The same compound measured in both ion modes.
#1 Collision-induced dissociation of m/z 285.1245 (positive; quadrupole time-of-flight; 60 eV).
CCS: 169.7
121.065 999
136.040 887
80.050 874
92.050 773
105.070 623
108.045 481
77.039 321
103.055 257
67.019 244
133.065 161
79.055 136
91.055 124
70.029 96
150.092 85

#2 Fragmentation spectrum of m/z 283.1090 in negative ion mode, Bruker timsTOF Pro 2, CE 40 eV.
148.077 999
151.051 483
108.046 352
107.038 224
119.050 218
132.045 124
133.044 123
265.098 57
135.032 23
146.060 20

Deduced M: 284.1172 from 285.1245 as [M+H]+, 284.1163 from 283.1090 as [M-H]-.
1. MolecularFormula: C16H16N2O3
2. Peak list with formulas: from the [M-H]- precursor, 151.051 C7H7N2O2-, 148.077 C9H10NO-, 119.050 C8H7O-, 108.046 C6H6NO-, 107.038 C6H5NO-
3. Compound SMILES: Cc1cc(=O)c(C(=O)N2CCc3ccc(O)cc3C2)c[nH]1
